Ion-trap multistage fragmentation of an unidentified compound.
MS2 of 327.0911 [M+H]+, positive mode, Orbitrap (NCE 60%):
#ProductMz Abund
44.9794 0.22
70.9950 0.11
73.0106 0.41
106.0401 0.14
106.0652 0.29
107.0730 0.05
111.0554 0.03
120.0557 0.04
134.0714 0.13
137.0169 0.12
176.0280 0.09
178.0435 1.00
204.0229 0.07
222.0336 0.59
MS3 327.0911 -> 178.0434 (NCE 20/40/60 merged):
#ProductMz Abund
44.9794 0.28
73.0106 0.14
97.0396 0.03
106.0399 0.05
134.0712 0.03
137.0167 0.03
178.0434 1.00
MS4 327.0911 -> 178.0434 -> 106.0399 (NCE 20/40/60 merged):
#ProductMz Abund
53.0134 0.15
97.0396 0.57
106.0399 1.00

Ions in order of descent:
C16H15N4O2S+ -(C8H7NO2)-> C8H8N3S+
1. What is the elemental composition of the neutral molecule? C16H14N4O2S
2. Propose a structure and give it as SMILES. c1cnccc1C(C)OC(=O)c1sc(-c2ncccn2)nc1C
